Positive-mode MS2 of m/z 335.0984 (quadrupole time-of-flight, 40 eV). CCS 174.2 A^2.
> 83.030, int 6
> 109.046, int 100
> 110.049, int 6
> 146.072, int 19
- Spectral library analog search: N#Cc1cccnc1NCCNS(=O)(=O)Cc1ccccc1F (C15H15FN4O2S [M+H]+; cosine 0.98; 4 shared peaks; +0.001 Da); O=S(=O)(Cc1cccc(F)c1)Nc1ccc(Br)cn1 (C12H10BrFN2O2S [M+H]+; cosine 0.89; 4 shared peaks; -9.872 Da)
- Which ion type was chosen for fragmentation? [M+H]+
- Candidate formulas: C14H22O5S2 (+0.8 ppm), C9H14F4N4O5 (+3.3 ppm), C15H15FN4O2S (+3.4 ppm), C13H19ClN2O6 (-6.1 ppm); 88 CHNOPSFCl formulas within 10 ppm
- What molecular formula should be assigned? C15H15FN4O2S
- Notable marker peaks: 109.046 = fluorobenzyl
- Proposed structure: N#Cc1cccnc1NCCNS(=O)(=O)Cc1cccc(F)c1
